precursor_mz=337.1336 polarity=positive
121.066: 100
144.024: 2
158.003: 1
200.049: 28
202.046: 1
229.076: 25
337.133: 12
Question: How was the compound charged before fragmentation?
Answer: [M+H]+
Question: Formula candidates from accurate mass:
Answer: C15H20N4O3S (+2.1 ppm), C12H24ClF3N2OS (+3.9 ppm), C9H21N8O2PS (+5.2 ppm), C18H22FO3P (-8.1 ppm); 65 CHNOPSFCl formulas within 10 ppm
Question: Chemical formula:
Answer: C15H20N4O3S
Question: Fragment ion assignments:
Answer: 229.076 C8H13N4O2S+, 121.066 C8H9O+
Question: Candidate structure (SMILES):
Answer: CCCn1c(SCC(=O)NCc2ccc(OC)cc2)n[nH]c1=O
Question: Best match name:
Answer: N-[(4-methoxyphenyl)methyl]-2-[(5-oxo-4-propyl-4,5-dihydro-1H-1,2,4-triazol-3-yl)sulfanyl]acetamide
Question: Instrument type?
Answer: Bruker timsTOF Pro 2
Question: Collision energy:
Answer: 20 eV
Question: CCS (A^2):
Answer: 186.4
